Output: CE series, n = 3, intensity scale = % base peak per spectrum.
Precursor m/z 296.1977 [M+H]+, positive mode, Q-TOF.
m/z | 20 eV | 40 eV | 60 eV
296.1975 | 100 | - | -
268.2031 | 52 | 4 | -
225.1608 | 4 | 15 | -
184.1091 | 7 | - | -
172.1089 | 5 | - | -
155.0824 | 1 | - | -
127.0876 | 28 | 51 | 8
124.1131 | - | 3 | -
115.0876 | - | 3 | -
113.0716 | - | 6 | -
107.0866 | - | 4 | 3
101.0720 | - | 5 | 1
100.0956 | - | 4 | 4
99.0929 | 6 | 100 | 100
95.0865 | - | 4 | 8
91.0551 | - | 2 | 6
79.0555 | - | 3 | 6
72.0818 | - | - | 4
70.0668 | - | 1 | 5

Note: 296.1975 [C15H26N3O3+] is the top peak at low CE, replaced by 99.0929 [C5H11N2+] once the energy is high.
Fragments: 268.2031 C14H26N3O2+; 225.1608 C12H21N2O2+; 127.0876 C6H11N2O+; 99.0929 C5H11N2+
Formula: C15H25N3O3
Smiles: CN1CCN(CC(=O)NCC23CCCC2OCC3)CC1=O
